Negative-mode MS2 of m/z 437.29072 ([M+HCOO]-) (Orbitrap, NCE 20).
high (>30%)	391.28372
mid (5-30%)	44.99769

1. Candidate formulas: C24H40O4 (-0.4 ppm), C18H41N4O3P (+2.3 ppm), C25H41FS (+3.1 ppm), C17H37FN6O3 (+3.6 ppm); 10 CHNOPSFCl formulas within 5 ppm
2. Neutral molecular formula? C24H40O4
3. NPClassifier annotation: Terpenoids; Steroids
4. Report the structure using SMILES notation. CC(CCC(=O)O)C1CCC2C3C(O)CC4CC(O)CCC4(C)C3CCC12C
5. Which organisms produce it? Homo sapiens
